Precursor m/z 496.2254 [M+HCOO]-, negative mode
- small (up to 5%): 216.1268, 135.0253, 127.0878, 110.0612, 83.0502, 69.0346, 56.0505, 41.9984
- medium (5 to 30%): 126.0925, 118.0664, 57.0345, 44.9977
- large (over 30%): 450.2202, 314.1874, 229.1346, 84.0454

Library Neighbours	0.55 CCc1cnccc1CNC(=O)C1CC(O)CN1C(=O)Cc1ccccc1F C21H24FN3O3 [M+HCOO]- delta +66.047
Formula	C26H30FN3O3
Smiles	O=C(NC(CN1CCCC1=O)c1ccccc1)C1CCCN(C(=O)Cc2ccc(F)cc2)C1
Instrument	Orbitrap ID-X, MSn scans merged into one pseudo-MS2
Collision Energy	stepped or merged NCE 15/20/40/60
